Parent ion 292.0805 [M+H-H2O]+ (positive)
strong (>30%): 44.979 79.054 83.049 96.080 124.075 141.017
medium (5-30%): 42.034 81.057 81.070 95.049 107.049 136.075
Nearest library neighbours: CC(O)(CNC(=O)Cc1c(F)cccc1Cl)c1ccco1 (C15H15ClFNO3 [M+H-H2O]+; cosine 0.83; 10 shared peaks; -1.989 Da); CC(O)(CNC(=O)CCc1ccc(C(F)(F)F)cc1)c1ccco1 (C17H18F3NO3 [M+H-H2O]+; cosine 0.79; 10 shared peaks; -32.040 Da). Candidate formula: C15H16FNO3S. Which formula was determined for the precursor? C15H15FNO2S+. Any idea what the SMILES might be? CC(O)(CNC(=O)CSc1ccc(F)cc1)c1ccco1. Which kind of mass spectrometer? Orbitrap ID-X. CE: 60% (normalized).
